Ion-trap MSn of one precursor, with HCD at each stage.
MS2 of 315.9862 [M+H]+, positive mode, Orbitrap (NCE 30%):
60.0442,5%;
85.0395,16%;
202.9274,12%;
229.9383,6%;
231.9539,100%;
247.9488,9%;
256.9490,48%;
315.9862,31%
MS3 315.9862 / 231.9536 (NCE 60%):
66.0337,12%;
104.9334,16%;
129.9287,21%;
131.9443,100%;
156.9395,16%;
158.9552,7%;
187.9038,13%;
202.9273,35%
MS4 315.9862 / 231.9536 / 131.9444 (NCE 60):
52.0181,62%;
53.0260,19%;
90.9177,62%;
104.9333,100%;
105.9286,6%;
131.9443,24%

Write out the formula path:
C9H11BrN5OS+, minus C3H4N2O gives C6H7BrN3S+
Formula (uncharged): C9H10BrN5OS
SMILES: CSc1ncc(Br)c(NCc2nnc(C)o2)n1
